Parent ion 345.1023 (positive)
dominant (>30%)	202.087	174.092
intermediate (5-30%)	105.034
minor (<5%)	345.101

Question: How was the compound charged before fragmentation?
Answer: [M+H]+
Question: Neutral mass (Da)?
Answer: 344.0943
Question: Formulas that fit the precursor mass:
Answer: C18H17ClF4 (-1.4 ppm), C16H16N4O3S (+2.1 ppm), C10H18F2N4O5S (-4.6 ppm), C9H21N4O6PS (+9.0 ppm); 95 CHNOPSFCl formulas within 10 ppm
Question: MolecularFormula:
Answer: C16H16N4O3S
Question: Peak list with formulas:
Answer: 202.087 C12H12NO2+, 174.092 C11H12NO+, 105.034 C7H5O+
Question: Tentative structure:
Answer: c1(C(N)=O)cnc(NC(=O)C2CCCN2C(=O)c2ccccc2)s1
Question: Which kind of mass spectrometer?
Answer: Bruker timsTOF Pro 2
Question: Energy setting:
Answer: 20 eV
Question: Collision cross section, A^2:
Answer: 182.5
